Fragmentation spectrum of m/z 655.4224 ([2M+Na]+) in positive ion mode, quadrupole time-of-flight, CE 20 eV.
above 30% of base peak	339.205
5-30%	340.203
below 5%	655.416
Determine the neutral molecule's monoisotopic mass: 316.2151
Determine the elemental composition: C19H28N2O2
Fragment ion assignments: 339.205 C19H28N2NaO2+
